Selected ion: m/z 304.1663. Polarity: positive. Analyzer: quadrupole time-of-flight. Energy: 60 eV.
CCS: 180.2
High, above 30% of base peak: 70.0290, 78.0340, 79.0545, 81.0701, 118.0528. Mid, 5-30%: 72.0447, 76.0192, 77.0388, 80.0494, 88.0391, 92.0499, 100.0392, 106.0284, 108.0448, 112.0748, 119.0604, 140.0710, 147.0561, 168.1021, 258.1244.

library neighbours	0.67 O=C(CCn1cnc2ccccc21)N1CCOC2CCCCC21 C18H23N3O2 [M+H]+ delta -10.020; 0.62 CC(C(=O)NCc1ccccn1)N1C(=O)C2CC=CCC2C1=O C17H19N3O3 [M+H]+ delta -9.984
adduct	[M+H]+
formula	C16H21N3O3
groups	amide, pyridine, morpholine
smiles	CNC(=O)c1ccc(C(=O)N2CCOC(C3CCC3)C2)cn1
